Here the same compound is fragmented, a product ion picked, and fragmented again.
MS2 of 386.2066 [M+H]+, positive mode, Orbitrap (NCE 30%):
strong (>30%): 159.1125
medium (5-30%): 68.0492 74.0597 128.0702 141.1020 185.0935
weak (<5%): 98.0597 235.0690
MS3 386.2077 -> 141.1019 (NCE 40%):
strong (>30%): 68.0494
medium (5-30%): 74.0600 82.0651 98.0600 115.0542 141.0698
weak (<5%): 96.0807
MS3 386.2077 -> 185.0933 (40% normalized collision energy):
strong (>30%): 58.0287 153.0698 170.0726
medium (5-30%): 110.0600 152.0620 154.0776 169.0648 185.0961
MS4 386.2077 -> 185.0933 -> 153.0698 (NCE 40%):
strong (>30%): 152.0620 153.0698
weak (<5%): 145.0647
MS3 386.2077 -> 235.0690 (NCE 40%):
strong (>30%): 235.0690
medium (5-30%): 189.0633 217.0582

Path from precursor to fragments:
C21H28N3O4+ -(C14H15NO3)-> C7H13N2O+
C21H28N3O4+ -(C13H15NO)-> C8H13N2O3+
formula: C21H27N3O4
smiles: CNC(=O)CC1CN(C(=O)NCCc2ccc(OC)c3ccccc23)CC1O
